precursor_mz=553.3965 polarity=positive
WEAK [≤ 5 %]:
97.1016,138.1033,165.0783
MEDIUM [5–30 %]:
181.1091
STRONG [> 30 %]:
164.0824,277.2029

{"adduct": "[2M+H]+", "neutral_mass": "276.1950", "formula": "C15H24N4O", "smiles": "CC1CCC(NC(=O)c2cc(C3CCNC3)n[nH]2)CC1", "instrument": "Bruker timsTOF Pro 2", "collision_energy": "20/40/60 eV combined", "ccs": "263.1"}
